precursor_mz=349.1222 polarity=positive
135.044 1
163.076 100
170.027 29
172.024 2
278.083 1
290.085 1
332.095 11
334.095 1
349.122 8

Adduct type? [M+H]+. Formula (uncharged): C17H20N2O4S. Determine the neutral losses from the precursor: H3N (ammonia) to 332.095. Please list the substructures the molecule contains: amide, benzene ring, thiazole. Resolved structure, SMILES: Cc1csc(=O)n1CCC(=O)NCc1cccc2c1OCCCO2. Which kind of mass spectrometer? Bruker timsTOF Pro 2. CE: 20 eV. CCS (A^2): 183.3.
